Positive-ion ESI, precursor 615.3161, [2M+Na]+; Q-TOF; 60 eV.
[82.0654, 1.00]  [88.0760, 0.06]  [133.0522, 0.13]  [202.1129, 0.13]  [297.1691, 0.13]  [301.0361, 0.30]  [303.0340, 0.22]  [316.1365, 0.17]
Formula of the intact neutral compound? C17H20N4O
Note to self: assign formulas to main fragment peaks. 133.0522 C6H5N4+, 82.0654 C5H8N+
Substructure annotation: urea; benzene ring; pyrazole
Elucidated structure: C1(c2ccccc2)N(C(=O)Nc2cnn(C)c2)CC12CCC2
